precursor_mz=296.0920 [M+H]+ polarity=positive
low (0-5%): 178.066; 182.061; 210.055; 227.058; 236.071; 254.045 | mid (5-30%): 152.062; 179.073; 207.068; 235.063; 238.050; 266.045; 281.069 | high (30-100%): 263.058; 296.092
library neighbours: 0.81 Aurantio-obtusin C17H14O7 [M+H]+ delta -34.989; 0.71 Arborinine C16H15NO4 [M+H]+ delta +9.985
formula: C17H13NO4
class: Alkaloids and derivatives / Aristolactams
np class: Alkaloids; Tyrosine alkaloids; Aporphine alkaloids
name: Piperolactam D
smiles: COc1c(OC)c(O)c2c3c(cc4ccccc42)NC(=O)c13
main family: Piperaceae
instrument: Orbitrap ID-X
collision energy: merged NCE 20/45/60
